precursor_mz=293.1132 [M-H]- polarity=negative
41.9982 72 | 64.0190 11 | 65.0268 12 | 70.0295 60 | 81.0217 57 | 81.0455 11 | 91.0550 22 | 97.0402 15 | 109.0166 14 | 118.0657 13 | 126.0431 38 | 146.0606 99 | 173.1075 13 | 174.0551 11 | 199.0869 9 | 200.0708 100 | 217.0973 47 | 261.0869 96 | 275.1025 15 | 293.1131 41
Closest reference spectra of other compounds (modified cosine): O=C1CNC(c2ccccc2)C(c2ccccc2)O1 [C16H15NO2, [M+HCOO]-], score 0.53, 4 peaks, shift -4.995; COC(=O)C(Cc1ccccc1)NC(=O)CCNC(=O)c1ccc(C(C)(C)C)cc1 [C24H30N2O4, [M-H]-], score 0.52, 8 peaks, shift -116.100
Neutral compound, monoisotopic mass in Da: 294.1216
Assigned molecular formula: C14H18N2O5
Fragment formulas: 261.0869 C13H13N2O4-; 200.0708 C12H10NO2-; 146.0606 C9H8NO-; 70.0295 C3H4NO-; 41.9982 CNO-
Telltale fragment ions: 41.9982 = cyanate
What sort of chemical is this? Carboxylic acids and derivatives / Amino acids, peptides, and analogues
Identity: aspartame
Can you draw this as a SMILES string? COC(=O)C(Cc1ccccc1)NC(=O)C(N)CC(=O)O
Which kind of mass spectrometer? Orbitrap ID-X, MSn scans merged into one pseudo-MS2
Energy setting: stepped or merged NCE 15/20/40/60
